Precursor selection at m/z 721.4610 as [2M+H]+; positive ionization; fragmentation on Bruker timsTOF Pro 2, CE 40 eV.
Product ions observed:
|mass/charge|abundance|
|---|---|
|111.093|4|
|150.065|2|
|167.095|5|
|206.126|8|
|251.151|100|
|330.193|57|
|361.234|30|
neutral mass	360.2274
formula	C18H28N6O2
fragments	361.234 C18H29N6O2+, 330.193 C17H24N5O2+, 251.151 C12H19N4O2+, 167.095 C7H11N4O+, 111.093 C6H11N2+
groups	lactam; secondary amine; pyrazole
smiles	Cc1nn(C)c(C)c1C1C(NCc2noc(C(C)(C)C)n2)CC(=O)N1C
